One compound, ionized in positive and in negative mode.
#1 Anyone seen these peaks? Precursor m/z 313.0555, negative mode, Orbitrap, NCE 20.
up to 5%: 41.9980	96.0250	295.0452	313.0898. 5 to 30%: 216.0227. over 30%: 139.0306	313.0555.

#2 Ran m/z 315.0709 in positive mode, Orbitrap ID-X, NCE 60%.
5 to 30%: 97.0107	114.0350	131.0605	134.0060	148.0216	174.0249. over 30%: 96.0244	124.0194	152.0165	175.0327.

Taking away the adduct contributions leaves 314.0628 from 313.0555 as [M-H]-, 314.0636 from 315.0709 as [M+H]+.
Formula: C15H11FN4OS
Fragments: from the [M-H]- precursor, 216.0227 C10H6N3OS-; 41.9980 CNO-
Smiles: O=C(NCc1nccnc1-c1ccsc1)c1cncc(F)c1
